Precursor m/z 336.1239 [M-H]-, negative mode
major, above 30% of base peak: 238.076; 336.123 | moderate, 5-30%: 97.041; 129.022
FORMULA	C15H20ClN5O2
FRAGMENTS	238.076 C11H13ClN3O-; 129.022 C5H6ClN2-; 97.041 C4H5N2O-
SMILES	CCc1n[nH]c(C(=O)NC2CCCC2Oc2cnn(C)c2)c1Cl
INSTRUMENT	Bruker timsTOF Pro 2
COLLISION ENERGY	20 eV
CCS	178.6
